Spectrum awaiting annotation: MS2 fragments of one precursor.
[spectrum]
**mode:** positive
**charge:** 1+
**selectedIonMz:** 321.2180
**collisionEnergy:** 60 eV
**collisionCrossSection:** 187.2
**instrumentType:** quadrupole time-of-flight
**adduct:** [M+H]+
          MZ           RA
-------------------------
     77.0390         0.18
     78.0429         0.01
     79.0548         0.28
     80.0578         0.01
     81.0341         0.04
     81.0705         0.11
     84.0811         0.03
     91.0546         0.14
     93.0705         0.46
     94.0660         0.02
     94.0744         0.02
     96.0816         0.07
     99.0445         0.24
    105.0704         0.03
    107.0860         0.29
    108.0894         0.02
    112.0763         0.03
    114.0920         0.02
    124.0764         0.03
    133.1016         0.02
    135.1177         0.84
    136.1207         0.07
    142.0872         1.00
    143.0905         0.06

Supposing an [M+H]+ ion, M works out to 321.2180 - 1.0073 = 320.2107 Da.
Candidates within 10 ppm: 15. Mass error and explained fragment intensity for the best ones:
C11H28N8OS +0.1 ppm, 55%
C18H28N2O3 +2.3 ppm, 95%
C16H25FN6 -5.5 ppm, 61%
C12H29N6O2P +5.5 ppm, 86%
C11H25FN8O2 +7.1 ppm, 86%
Fragment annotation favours C18H28N2O3, with a +2.3 ppm error and RDBE of 6.
Interpretation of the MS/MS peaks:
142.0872 C7H12NO2+, loss of C11H17NO
135.1177 C10H15+, loss of C8H14N2O3
107.0860 C8H11+, loss of C10H18N2O3
99.0445 C5H7O2+, loss of C13H22N2O
96.0816 C6H10N+, loss of C12H19NO3
93.0705 C7H9+, loss of C11H20N2O3
81.0705 C6H9+, loss of C12H20N2O3
79.0548 C6H7+, loss of C12H22N2O3
77.0390 C6H5+, loss of C12H24N2O3
Best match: O=C(CN1CCC(C(=O)O)CC1)NC1C2CC3CC(C2)CC1C3 [C18H28N2O3]
FYI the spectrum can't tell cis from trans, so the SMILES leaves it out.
